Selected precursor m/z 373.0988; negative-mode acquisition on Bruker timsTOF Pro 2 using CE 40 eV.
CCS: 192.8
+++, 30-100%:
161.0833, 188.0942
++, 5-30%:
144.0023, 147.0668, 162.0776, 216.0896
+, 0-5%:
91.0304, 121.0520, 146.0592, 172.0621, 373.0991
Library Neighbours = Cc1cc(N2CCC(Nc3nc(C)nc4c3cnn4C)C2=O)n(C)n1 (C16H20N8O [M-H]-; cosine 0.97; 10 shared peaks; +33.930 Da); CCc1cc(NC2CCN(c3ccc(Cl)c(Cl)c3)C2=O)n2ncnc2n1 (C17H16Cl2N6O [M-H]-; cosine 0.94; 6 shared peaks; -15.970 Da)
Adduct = [M-H]-
Formula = C17H16ClFN6O
Fragments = 188.0942 C9H10N5-, 161.0833 C8H9N4-, 144.0023 C6H4ClFN-
Smiles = c12nc(C)nc(NC3CCN(c4ccc(F)c(Cl)c4)C3=O)c1cnn2C
